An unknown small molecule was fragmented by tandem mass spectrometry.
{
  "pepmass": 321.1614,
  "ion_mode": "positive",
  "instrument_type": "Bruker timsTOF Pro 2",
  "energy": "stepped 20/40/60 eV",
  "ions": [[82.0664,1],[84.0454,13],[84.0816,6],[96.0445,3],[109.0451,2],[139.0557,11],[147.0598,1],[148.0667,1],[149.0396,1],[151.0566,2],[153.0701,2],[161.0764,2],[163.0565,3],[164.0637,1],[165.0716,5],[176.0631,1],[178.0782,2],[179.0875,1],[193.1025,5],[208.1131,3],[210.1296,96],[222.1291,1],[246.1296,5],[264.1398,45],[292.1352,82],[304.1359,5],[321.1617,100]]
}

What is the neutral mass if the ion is [M+H]+? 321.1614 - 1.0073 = 320.1541 Da.
Searched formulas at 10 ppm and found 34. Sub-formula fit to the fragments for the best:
C9H23ClF2N6O2 +0.7 ppm, 64%
C8H23F2N6O3P +1.2 ppm, 86%
C17H21FN2O3 +1.6 ppm, 89%
C11H22FN6O2P +4.8 ppm, 59%
C10H18F2N8O2 +6.4 ppm, 60%
Looks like C17H21FN2O3 is the answer: fragments fit, +1.6 ppm, RDBE 8.
Subformula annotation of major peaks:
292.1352 C16H19FNO3+, loss of CH3N
264.1398 C15H19FNO2+, loss of C2H3NO
210.1296 C12H17FNO+, loss of C5H5NO2
193.1025 C12H14FO+, loss of C5H8N2O2
139.0557 C8H8FO+, loss of C9H14N2O2
84.0816 C5H10N+, loss of C12H12FNO3; tetrahydropyridinium (piperidine type)
84.0454 C4H6NO+, loss of C13H16FNO2
Answer: C17H21FN2O3, COc1cccc(C2CCN(C(=O)C3CNC(=O)C3)CC2)c1F
The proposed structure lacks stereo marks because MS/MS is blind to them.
